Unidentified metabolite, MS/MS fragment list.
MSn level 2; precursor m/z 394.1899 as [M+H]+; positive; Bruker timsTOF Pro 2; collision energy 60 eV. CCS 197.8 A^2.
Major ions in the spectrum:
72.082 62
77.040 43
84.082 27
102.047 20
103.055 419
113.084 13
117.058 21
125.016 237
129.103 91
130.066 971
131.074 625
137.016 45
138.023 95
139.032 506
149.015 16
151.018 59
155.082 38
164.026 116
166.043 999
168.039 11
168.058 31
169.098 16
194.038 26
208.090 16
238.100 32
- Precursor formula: C20H29ClN3O3+
- Annotate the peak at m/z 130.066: C9H8N+
- Top-ranked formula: C20H28ClN3O3
- Ring/double-bond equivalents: 8
- Which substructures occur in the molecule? amide; tertiary amine; benzene ring; morpholine; pyrrolidine; aryl chloride
- Structure, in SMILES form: CC1(C)COC(c2ccccc2Cl)CN1CC(=O)NCC(=O)N1CCCC1
- Best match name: 2-[2-(2-chlorophenyl)-5,5-dimethylmorpholin-4-yl]-N-[2-oxo-2-(pyrrolidin-1-yl)ethyl]acetamide
